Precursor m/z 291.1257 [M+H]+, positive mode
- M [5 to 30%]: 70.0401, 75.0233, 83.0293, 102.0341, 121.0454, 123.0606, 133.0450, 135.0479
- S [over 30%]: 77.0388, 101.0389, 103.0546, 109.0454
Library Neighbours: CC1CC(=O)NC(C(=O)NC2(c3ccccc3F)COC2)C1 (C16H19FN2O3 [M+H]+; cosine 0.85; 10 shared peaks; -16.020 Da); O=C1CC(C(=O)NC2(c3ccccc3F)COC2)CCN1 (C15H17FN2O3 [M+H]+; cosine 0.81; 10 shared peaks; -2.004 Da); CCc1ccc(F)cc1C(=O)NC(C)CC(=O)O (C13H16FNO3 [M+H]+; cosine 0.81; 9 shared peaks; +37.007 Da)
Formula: C14H15FN4O2
Fragments: 109.0454 C7H6F+, 103.0546 C8H7+, 101.0389 C8H5+, 77.0388 C6H5+, 70.0401 C2H4N3+
Groups: amide, benzene ring, aryl fluoride
Smiles: CC(C(=O)NC1(c2ccccc2F)COC1)n1cncn1
Instrument: Bruker timsTOF Pro 2
Collision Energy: 60 eV
Ccs: 170.0
